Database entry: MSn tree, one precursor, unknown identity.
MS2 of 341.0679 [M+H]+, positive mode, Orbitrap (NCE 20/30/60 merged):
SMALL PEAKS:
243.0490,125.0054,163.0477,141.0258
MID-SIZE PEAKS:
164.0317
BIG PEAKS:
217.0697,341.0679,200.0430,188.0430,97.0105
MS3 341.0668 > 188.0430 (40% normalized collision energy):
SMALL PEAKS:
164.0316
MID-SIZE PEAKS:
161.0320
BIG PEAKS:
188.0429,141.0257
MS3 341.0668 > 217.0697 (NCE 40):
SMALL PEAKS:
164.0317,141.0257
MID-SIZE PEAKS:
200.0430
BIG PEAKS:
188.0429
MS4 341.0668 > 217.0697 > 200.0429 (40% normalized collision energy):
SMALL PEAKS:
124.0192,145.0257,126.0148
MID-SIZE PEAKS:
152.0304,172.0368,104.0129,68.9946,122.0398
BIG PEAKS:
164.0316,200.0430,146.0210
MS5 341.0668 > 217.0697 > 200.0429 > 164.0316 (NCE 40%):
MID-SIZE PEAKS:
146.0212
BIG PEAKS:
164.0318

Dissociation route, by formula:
C14H12F3N4OS+ -(C7H7NOS)-> C7H5F3N3+
C14H12F3N4OS+ -(C6H4OS)-> C8H8F3N4+ -(H3N)-> C8H5F3N3+
What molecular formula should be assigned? C14H11F3N4OS. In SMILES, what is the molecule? O=C(Cc1ccsc1)NCc1nnc2cc(C(F)(F)F)ccn12.
